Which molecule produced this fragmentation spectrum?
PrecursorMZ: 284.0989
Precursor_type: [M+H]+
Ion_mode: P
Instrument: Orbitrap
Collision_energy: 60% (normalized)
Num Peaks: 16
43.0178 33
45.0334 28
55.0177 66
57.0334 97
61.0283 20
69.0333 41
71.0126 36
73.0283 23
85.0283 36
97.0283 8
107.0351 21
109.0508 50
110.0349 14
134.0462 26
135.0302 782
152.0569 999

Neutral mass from [M+H]+: 284.0989 - 1.0073 = 283.0916 Da.
At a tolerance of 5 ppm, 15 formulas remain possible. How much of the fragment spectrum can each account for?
C10H13N5O5 -0.2 ppm, 100%
C10H21NO4S2 +1.5 ppm, 95%
C11H9N9O -4.9 ppm, 95%
Fragment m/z 71.0126 (C3H3O2+) is derivable from C10H13N5O5 only; C11H9N9O lacks the atoms for it.
Going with C10H13N5O5 here - most fragments fit it, -0.2 ppm off, RDBE 7.
Identify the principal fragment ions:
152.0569 C5H6N5O+, loss of an anhydropentose (C5H8O4)
135.0302 C5H3N4O+, loss of C5H11NO4
109.0508 C4H5N4+, loss of C6H9NO5
57.0334 C3H5O+, loss of C7H9N5O4
55.0177 C3H3O+, loss of C7H11N5O4
The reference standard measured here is isoguanosine, C10H13N5O5, Nc1[nH]c(=O)nc2c1ncn2C1OC(CO)C(O)C1O.
Classification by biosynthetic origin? Carbohydrates / Nucleosides / Purine nucleos(t)ides
